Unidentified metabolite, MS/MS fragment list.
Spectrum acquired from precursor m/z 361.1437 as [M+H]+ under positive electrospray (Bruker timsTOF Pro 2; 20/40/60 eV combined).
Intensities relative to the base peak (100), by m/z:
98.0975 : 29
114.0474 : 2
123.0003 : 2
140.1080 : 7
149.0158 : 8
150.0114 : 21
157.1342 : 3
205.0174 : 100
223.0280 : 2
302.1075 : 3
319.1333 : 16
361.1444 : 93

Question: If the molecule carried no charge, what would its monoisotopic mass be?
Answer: 360.1353
Question: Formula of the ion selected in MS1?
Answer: C18H22ClN4O2+
Question: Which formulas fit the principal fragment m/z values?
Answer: 319.1333 C16H20ClN4O+; 302.1075 C16H17ClN3O+; 205.0174 C10H6ClN2O+; 140.1080 C8H14NO+; 98.0975 C6H12N+
Question: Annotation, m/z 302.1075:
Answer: C16H17ClN3O+
Question: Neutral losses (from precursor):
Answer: C2H2O (ketene) to 319.1333
Question: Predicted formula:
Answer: C18H21ClN4O2
Question: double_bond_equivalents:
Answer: 10
Question: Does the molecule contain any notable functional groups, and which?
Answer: amide, benzene ring, piperidine, pyrazole, aryl chloride
Question: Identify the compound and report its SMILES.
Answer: CC(=O)N1CCC(CNC(=O)c2cc(-c3ccccc3Cl)[nH]n2)CC1
Question: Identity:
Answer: N-[(1-acetylpiperidin-4-yl)methyl]-5-(2-chlorophenyl)-1H-pyrazole-3-carboxamide
